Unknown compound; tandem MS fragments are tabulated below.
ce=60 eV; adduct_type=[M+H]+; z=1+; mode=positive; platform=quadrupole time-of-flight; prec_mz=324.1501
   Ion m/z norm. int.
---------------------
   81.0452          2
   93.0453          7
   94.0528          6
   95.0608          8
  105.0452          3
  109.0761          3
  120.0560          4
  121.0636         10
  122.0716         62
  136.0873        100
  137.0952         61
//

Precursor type [M+H]+; M(neutral) = 324.1501 - 1.0073 = 323.1428 Da.
formula_candidates=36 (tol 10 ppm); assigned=C14H21N5O2S; error=+3.8 ppm; rdbe=7
Diagnostic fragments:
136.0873 C7H10N3+, loss of C7H12N2O2S
122.0716 C6H8N3+, loss of C8H14N2O2S
120.0560 C6H6N3+, loss of C8H16N2O2S
109.0761 C6H9N2+, loss of C8H13N3O2S
95.0608 C5H7N2+, loss of C9H15N3O2S
94.0528 C5H6N2+, loss of C9H16N3O2S
93.0453 C5H5N2+, loss of C9H17N3O2S
Substructure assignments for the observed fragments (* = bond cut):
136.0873 *Nc1ccc(N(C)C)cn1
95.0608 *Nc1ccc(*)cn1
94.0528 *Nc1ccc(*)cn1
93.0453 *Nc1ccc(*)cn1
The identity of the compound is CC(C)Cn1cnc(S(=O)(=O)Nc2ccc(N(C)C)cn2)c1, formula C14H21N5O2S.
